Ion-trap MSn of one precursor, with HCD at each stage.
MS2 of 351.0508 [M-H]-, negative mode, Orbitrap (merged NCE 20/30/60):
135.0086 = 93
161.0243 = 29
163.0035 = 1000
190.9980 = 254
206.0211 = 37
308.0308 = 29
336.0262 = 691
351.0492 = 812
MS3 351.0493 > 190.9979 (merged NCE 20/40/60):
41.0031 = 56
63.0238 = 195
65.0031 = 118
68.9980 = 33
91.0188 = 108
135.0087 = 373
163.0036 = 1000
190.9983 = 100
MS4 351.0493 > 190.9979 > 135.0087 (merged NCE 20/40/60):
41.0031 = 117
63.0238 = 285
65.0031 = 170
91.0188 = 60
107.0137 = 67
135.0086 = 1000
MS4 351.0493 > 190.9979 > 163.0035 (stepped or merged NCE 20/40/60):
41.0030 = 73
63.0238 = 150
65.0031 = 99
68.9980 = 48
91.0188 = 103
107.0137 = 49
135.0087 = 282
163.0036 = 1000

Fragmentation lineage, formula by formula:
C19H11O7- -(C10H8O2)-> C9H3O5- -(C2O2)-> C7H3O3-
C19H11O7- -(C10H8O2)-> C9H3O5- -(CO)-> C8H3O4-
{"formula": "C19H12O7", "smiles": "COc1cc2cc(Oc3ccc4ccc(=O)oc4c3)c(=O)oc2cc1O", "name": "Daphnoretin"}
